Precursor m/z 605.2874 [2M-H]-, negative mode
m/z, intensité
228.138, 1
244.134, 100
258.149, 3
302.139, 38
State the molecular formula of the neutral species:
C17H21NO4
SMILES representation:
O=C(O)COc1ccc(C(=O)NC2CCC=CCCC2)cc1
Name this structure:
2-{4-[(cyclooct-4-en-1-yl)carbamoyl]phenoxy}acetic acid
Which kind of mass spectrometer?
Bruker timsTOF Pro 2
CE:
40 eV
CCS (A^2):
237.9
